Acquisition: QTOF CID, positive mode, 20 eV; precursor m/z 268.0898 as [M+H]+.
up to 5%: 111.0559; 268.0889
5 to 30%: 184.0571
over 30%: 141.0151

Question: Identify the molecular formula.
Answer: C12H11F2N3O2
Question: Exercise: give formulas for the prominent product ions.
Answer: 184.0571 C9H8F2NO+; 141.0151 C7H3F2O+
Question: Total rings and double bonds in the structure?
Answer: 8
Question: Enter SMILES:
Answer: Cc1noc(C(C)NC(=O)c2ccc(F)cc2F)n1
Question: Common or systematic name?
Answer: 2,4-difluoro-N-[1-(3-methyl-1,2,4-oxadiazol-5-yl)ethyl]benzamide
